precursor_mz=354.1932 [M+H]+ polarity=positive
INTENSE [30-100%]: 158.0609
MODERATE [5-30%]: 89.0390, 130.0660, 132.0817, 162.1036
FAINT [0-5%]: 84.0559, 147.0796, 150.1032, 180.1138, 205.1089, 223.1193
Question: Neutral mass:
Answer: 353.1852
Question: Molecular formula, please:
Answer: C19H23N5O2
Question: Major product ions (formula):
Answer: 223.1193 C10H15N4O2+, 205.1089 C10H13N4O+, 162.1036 C9H12N3+, 158.0609 C10H8NO+, 132.0817 C9H10N+, 130.0660 C9H8N+
Question: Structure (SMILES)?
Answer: Cn1cnnc1C1CC(O)C(CNC(=O)c2cc3ccccc3n2C)C1
Question: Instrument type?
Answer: Bruker timsTOF Pro 2
Question: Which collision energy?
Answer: 40 eV
Question: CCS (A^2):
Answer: 188.6
